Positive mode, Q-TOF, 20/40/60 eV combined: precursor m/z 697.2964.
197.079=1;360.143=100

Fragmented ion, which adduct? [2M+Na]+
Identify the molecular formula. C18H19N5O2
Give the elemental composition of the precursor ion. C36H38N10NaO4+
What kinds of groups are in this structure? methoxy, urea, benzene ring
Please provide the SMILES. COc1cccc(CNC(=O)Nc2ncn(Cc3ccccc3)n2)c1
